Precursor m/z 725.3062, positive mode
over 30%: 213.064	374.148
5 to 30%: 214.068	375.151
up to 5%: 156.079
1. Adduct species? [2M+Na]+
2. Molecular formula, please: C20H21N3O3
3. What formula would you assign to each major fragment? 374.148 C20H21N3NaO3+
4. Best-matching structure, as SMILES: CC(C(=O)O)N(Cc1ccccc1)C(=O)Cc1nn(C)c2ccccc12
5. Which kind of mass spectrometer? Bruker timsTOF Pro 2
6. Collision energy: stepped 20/40/60 eV
7. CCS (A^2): 264.2
